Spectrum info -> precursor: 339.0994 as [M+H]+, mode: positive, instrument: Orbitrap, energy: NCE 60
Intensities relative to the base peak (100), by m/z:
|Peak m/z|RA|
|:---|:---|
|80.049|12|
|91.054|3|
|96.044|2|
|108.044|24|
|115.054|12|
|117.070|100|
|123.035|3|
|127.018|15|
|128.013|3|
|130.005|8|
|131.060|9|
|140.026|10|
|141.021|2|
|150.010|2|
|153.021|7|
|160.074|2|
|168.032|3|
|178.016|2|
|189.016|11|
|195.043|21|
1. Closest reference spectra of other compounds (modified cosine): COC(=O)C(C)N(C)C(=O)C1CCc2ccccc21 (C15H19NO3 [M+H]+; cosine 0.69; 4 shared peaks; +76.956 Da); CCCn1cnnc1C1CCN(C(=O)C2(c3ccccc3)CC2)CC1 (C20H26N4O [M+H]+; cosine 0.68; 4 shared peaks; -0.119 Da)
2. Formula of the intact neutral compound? C18H15ClN4O
3. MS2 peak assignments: 195.043 C8H8ClN4+; 127.018 C9H3O+; 117.070 C9H9+; 115.054 C9H7+; 91.054 C7H7+; 80.049 C5H6N+
4. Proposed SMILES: O=C(Nc1ccn(-c2ncccc2Cl)n1)C1CCc2ccccc21
